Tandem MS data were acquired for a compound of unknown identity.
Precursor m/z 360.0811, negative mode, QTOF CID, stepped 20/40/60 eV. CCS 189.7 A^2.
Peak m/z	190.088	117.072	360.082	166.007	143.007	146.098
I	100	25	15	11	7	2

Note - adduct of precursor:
[M-H]-
Which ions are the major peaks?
190.088 C11H12NO2-, 166.007 C8H5ClNO-, 143.007 C7H5ClF-
Molecular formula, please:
C19H17ClFNO3
IHD?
11
Structure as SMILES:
O=C(O)C1CN(C(=O)Cc2c(F)cccc2Cl)CC1c1ccccc1
